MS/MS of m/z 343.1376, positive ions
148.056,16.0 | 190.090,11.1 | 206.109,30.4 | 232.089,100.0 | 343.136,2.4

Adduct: [M+H]+
Formula: C18H16F2N4O
Precursor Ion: C18H17F2N4O+
Smiles: Cc1nccn1-c1ccc(CNC(=O)Nc2ccccc2F)cc1F
Instrument: Bruker timsTOF Pro 2
Collision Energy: 40 eV
Ccs: 187.4
